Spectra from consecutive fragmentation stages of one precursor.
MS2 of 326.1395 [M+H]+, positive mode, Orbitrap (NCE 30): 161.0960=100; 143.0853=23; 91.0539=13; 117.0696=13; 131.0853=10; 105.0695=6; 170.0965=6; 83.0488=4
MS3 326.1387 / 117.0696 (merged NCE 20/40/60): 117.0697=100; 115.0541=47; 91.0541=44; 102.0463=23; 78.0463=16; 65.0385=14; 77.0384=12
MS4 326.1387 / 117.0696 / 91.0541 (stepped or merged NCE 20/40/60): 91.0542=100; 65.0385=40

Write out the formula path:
C19H20NO4+, minus C10H11NO4 gives C9H9+, minus C2H2 gives C7H7+
Q: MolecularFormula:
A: C19H19NO4
Q: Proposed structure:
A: O=C(Nc1ccc2c(c1)OCO2)C1(c2ccccc2)CCOCC1
